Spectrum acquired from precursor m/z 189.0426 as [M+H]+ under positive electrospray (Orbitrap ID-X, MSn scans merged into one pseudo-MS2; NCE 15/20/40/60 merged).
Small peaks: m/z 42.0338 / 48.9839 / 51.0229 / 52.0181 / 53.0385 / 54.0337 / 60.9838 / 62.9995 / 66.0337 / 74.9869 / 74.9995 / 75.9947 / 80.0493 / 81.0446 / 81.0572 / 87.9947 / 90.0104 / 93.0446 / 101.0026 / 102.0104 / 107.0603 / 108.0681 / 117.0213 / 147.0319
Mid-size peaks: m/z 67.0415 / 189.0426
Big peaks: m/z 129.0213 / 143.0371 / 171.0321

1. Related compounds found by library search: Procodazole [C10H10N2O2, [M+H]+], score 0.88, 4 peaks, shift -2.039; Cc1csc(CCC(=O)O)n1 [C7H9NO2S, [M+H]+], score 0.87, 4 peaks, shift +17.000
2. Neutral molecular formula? C7H9ClN2O2
